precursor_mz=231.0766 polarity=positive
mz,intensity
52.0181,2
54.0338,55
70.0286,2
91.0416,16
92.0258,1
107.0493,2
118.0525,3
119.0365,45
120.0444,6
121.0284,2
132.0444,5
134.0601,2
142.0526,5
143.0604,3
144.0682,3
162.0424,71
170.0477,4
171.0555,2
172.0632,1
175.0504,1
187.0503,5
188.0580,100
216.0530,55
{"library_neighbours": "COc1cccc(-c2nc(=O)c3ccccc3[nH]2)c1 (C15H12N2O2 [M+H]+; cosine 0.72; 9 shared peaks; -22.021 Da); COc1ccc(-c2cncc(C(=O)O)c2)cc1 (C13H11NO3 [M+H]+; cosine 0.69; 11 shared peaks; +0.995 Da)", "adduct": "[M+H]+", "candidate_formulas": "C12H10N2O3 (+0.8 ppm), C6H16Cl2N4O (-3.4 ppm), C9H14ClF3O (+3.5 ppm); 9 CHNOPSFCl formulas within 5 ppm", "formula": "C12H10N2O3", "fragments": "216.0530 C11H8N2O3+; 188.0580 C10H8N2O2+; 142.0526 C9H6N2+", "smiles": "COc1ccccc1-c1ncc(C(=O)O)cn1", "instrument": "Orbitrap ID-X", "collision_energy": "NCE 60%"}
